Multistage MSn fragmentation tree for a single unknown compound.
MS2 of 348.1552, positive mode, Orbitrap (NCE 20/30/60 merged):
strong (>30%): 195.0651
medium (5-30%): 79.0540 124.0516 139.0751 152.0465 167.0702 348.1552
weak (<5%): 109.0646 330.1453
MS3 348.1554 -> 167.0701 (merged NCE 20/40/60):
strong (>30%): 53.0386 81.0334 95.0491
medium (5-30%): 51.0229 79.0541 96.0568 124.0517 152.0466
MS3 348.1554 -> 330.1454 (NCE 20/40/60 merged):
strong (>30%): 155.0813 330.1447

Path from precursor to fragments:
C17H22N3O5+ -(C8H11N3O2)-> C9H11O3+
C17H22N3O5+ -(H2O)-> C17H20N3O4+
Adduct	[M+H]+
Formula	C17H21N3O5
Smiles	c1(CNC(=O)c2cc(OC)c(OC)c(OC)c2)nc(=O)c(C)c(C)[nH]1
